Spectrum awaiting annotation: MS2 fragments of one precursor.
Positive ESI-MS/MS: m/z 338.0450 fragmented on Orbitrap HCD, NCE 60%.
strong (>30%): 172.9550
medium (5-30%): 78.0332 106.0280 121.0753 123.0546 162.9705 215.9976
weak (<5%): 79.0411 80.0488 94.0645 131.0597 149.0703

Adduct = [M+H]+
Neutral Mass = 337.0385
Precursor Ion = C15H14Cl2N3O2+
Fragments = 215.9976 C9H8Cl2NO+; 172.9550 C7H3Cl2O+; 149.0703 C8H9N2O+; 123.0546 C6H7N2O+; 121.0753 C7H9N2+; 106.0280 C6H4NO+; 80.0488 C5H6N+; 78.0332 C5H4N+
Formula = C15H13Cl2N3O2
Rdbe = 10
Groups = amide, benzene ring, pyridine, aryl chloride
Smiles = O=C(NCCNC(=O)c1ccc(Cl)c(Cl)c1)c1ccncc1
